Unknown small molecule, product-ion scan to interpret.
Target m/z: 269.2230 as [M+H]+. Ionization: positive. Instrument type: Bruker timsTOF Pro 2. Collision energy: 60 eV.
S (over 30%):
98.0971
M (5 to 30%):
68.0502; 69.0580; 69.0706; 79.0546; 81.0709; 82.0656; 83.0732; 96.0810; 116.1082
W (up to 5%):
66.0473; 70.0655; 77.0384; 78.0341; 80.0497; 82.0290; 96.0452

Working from [M+H]+: M = 269.2230 - 1.0073 = 268.2157 Da.
10 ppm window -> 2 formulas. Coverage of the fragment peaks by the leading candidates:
C15H28N2O2 +2.4 ppm, 98%
C8H25FN8O +8.2 ppm, 5%
C15H28N2O2 was retained as the molecular formula: +2.4 ppm, RDBE 3, best fragment agreement.
Product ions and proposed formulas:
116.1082 C6H14NO+, loss of C9H15NO
98.0971 C6H12N+, loss of C9H17NO2
96.0810 C6H10N+, loss of C9H19NO2
82.0656 C5H8N+, loss of C10H21NO2
81.0709 C6H9+, loss of C9H20N2O2
79.0546 C6H7+, loss of C9H22N2O2
69.0706 C5H9+, loss of C10H20N2O2
69.0580 C4H7N+, loss of C11H22NO2
68.0502 C4H6N+, loss of C11H23NO2
It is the C15H28N2O2 compound drawn as C1C(C(C)O)CCN1C(=O)NC1CCC(C)(C)CC1.
